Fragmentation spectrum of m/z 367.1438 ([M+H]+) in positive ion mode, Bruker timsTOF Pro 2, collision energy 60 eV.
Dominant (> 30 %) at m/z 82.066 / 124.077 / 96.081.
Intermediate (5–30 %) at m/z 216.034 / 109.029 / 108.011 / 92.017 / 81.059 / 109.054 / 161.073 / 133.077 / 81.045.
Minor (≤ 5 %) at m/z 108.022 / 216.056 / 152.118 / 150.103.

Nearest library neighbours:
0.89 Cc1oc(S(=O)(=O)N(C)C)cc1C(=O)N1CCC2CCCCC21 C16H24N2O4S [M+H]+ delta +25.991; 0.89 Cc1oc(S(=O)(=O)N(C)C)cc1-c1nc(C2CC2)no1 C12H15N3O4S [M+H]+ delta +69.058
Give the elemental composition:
C16H22N4O4S
Give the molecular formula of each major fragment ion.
216.034 C8H10NO4S+, 124.077 C7H10NO+, 109.029 C6H5O2+, 96.081 C6H10N+, 82.066 C5H8N+
What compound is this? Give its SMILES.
o1c(S(=O)(=O)N(C)C)cc(C(=O)N2CCCC(c3ccn[nH]3)C2)c1C
